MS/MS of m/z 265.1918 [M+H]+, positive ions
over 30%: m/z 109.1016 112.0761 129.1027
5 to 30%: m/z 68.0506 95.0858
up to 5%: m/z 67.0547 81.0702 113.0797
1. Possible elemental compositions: C15H24N2O2 (+2.8 ppm), C14H29ClO2 (-4.1 ppm), C12H28N2O2S (-9.9 ppm); 8 CHNOPSFCl formulas within 10 ppm
2. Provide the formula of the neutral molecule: C15H24N2O2
3. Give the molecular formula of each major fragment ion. 129.1027 C6H13N2O+; 112.0761 C6H10NO+; 109.1016 C8H13+; 95.0858 C7H11+; 68.0506 C4H6N+; 67.0547 C5H7+
4. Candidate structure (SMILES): C1CC2CC1C(CC(=O)N1CCC(CC(N)=O)C1)C2
5. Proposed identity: 2-[1-(2-{bicyclo[2.2.1]heptan-2-yl}acetyl)pyrrolidin-3-yl]acetamide
6. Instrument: Bruker timsTOF Pro 2
7. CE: 40 eV
8. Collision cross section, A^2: 163.4
